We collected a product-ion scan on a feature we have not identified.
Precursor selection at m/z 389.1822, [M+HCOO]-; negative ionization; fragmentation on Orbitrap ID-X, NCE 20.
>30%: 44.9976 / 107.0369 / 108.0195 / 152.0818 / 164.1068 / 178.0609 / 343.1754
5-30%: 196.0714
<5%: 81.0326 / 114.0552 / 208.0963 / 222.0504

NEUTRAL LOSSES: CH2O2 (formic acid from the adduct) to 343.1754
FORMULA: C18H24N4O3
SMILES: c1nn(C2CCOC2)cc1NC(=O)Nc1ccc(OCCCC)cc1
